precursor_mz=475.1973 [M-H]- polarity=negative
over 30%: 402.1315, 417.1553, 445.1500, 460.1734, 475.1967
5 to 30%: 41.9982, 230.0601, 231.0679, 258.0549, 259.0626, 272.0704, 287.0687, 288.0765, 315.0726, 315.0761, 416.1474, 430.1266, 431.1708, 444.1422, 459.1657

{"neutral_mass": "476.2060", "formula": "C26H28N4O5", "fragments": "460.1734 C25H24N4O5-, 459.1657 C25H23N4O5-, 445.1500 C24H21N4O5-, 444.1422 C24H20N4O5-, 417.1553 C23H21N4O4-", "diagnostic_ions": "41.9982 = cyanate", "name": "6-(3,4-dimethoxyphenyl)-3-(4-methoxyphenyl)-N-(3-methoxypropyl)-2H-pyrazolo[3,4-b]pyridine-4-carboxamide", "smiles": "COCCCNC(=O)c1cc(-c2ccc(OC)c(OC)c2)nc2n[nH]c(-c3ccc(OC)cc3)c12", "instrument": "Orbitrap ID-X, MSn scans merged into one pseudo-MS2", "collision_energy": "NCE 20/40/45/60 merged"}
